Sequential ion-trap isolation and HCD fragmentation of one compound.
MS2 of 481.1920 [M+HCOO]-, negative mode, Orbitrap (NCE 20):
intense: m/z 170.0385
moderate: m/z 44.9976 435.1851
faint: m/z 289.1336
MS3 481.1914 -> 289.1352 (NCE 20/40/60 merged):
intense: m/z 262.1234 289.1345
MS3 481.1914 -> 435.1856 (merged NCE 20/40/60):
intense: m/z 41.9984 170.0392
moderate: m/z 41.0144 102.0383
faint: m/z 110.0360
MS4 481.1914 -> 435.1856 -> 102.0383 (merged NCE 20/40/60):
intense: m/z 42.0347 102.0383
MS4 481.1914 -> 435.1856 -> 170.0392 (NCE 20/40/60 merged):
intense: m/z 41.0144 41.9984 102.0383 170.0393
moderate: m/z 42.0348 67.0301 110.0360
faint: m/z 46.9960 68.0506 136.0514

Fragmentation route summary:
C25H29N4O4S- -(CH2O2)-> C24H27N4O2S- -(C20H19N3O2)-> C4H8NS-
C25H29N4O4S- -(CH2O2)-> C24H27N4O2S- -(C18H19NO)-> C6H8N3OS-
Q: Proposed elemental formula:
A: C24H28N4O2S
Q: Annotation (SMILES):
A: CC(C)c1ccc(C(=O)NC(Cc2ccccc2)c2nnc(N3CCSCC3)o2)cc1
